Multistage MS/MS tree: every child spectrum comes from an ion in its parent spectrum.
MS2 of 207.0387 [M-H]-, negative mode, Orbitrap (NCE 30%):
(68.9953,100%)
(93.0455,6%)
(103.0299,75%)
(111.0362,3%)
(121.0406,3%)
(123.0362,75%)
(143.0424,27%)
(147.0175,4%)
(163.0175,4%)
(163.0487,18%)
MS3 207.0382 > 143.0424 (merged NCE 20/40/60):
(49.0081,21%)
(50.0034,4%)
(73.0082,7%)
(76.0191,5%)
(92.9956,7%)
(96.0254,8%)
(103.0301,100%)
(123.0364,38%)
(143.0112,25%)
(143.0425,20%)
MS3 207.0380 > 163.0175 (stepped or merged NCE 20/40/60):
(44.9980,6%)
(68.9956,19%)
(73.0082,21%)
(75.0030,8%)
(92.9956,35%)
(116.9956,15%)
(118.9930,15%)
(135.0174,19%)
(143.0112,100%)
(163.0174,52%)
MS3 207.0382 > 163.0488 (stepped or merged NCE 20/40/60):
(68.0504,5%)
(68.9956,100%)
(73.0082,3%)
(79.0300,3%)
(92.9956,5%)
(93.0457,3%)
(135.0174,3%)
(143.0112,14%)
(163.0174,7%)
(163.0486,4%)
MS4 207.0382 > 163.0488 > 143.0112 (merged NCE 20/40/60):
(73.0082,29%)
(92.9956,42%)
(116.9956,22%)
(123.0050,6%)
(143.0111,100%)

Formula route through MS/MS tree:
C7H6F3N2O2- -(CHFO2)-> C6H5F2N2-
C7H6F3N2O2- -(CO2)-> C6H6F3N2-
formula	C7H7F3N2O2
smiles	Cc1cn(CC(=O)O)nc1C(F)(F)F
